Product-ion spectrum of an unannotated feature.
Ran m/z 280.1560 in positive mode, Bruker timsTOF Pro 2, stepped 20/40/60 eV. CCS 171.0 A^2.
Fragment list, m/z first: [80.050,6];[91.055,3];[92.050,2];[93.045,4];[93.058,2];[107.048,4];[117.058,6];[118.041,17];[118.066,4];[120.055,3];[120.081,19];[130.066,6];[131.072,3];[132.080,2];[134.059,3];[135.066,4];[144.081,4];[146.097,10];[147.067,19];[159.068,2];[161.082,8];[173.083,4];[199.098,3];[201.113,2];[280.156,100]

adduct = [M+H]+
precursor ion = C16H18N5+
fragments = 147.067 C7H7N4+; 120.081 C8H10N+; 118.041 C6H4N3+
formula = C16H17N5
groups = aniline nitrogen; pyridine; piperidine; pyrimidine
smiles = c1cc(C2CCN(c3ncnc4[nH]ccc34)CC2)ccn1
